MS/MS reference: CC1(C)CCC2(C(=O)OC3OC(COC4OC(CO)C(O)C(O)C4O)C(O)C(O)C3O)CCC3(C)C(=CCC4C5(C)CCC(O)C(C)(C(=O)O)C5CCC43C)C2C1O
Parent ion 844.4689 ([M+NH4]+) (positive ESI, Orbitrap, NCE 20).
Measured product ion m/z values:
- Abundant, > 30 %: 467.3162 [C30H43O4+], 503.3371 [C30H47O6+], 485.3268 [C30H45O5+], 439.3216 [C29H43O3+]
- Less abundant, 5–30 %: 421.3113 [C29H41O2+], 145.0495 [C6H9O4+], 457.3329 [C29H45O4+], 249.1486 [C15H21O3+], 251.1645 [C15H23O3+], 247.1696 [C16H23O2+], 449.3057 [C30H41O3+], 423.3255 [C29H43O2+]
